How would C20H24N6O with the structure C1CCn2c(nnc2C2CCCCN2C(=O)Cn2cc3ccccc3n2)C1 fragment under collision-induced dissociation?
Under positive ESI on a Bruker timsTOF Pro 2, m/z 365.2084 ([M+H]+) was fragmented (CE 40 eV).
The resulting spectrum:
strong (>30%): 124.088 [C6H10N3+] 131.061 [C8H7N2+] 247.156 [C13H19N4O+]
medium (5-30%): 84.082 [C5H10N+] 96.081 [C6H10N+] 136.087 [C7H10N3+] 137.060 159.056 [C9H7N2O+] 164.082 190.135 [C11H16N3+] 207.161 [C11H19N4+] 242.129 [C14H16N3O+] 248.151
weak (<5%): 103.055 122.037
